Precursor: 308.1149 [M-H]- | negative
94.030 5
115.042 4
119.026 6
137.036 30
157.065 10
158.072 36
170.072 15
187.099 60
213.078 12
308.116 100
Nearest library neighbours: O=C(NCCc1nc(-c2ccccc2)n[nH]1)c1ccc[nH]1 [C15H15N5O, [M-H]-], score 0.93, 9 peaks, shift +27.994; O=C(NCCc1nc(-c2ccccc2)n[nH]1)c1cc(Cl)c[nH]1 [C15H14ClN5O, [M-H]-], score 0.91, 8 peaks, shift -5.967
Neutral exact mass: 309.1226
Suggest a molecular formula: C16H15N5O2
Annotate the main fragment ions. 187.099 C10H11N4-; 158.072 C9H8N3-; 137.036 C6H5N2O2-
Structure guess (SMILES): O=C(NCCc1nc(-c2ccccc2)n[nH]1)c1ncccc1O
Which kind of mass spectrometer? Bruker timsTOF Pro 2
Collision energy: stepped 20/40/60 eV
CCS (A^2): 174.9
